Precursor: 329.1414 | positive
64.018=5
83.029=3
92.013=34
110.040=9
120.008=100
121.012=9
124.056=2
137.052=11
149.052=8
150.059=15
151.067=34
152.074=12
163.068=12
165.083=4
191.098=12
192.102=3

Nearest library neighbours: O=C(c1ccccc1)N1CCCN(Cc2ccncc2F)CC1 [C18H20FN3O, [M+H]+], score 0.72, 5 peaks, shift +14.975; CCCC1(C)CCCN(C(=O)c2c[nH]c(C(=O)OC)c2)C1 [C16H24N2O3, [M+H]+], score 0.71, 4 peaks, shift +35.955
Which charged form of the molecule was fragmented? [M+H]+
Write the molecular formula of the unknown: C17H17FN4O2
Fragmentation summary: 191.098 C11H12FN2+, 163.068 C9H8FN2+, 151.067 C8H8FN2+, 150.059 C8H7FN2+, 149.052 C8H6FN2+, 120.008 C6H2NO2+, 110.040 C6H5FN+, 92.013 C5H2NO+
Can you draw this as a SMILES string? C(=O)(c1ccc(C(N)=O)[nH]1)N1CCN(C2CC2)c2ccc(F)cc21
Putative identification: 5-(4-cyclopropyl-7-fluoro-1,2,3,4-tetrahydroquinoxaline-1-carbonyl)-1H-pyrrole-2-carboxamide
Instrument: Bruker timsTOF Pro 2
Which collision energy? 60 eV
CCS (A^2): 175.4
